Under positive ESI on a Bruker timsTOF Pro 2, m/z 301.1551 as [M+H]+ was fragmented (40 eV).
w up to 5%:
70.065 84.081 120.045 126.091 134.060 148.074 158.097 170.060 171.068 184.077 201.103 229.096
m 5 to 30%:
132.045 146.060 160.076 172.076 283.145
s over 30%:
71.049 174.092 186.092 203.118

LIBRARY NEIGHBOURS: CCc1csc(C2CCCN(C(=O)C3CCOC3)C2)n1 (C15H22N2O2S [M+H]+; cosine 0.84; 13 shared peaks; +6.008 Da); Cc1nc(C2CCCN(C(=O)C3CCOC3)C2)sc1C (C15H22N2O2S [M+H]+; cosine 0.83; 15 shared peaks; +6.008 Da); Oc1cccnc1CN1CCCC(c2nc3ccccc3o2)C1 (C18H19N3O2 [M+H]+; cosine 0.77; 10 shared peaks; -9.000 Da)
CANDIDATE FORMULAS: C17H20N2O3 (+1.4 ppm), C8H25N6O2PS (-6.4 ppm), C11H25ClN2O5 (+8.7 ppm); 33 CHNOPSFCl formulas within 10 ppm
FORMULA: C17H20N2O3
FRAGMENTS: 186.092 C12H12NO+; 174.092 C11H12NO+; 71.049 C4H7O+
SMILES: O=C(C1CCCO1)N1CCCC(c2nc3ccccc3o2)C1
